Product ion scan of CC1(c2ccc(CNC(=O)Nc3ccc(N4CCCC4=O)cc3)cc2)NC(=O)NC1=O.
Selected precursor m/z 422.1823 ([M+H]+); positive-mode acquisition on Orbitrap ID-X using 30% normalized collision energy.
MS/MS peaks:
160.0756 | 0.260 <C10H10NO+>; 176.0945 | 0.047 <C10H12N2O+>; 177.1022 | 1.000 <C10H13N2O+>; 203.0814 | 0.875 <C11H11N2O2+>; 220.1082 | 0.042 <C11H14N3O2+>; 232.1080 | 0.022 <C12H14N3O2+>; 317.1284 | 0.040 <C20H17N2O2+>; 334.1549 | 0.077 <C20H20N3O2+>; 362.1494 | 0.023 <C21H20N3O3+>; 422.1818 | 0.035 <C22H24N5O4+>
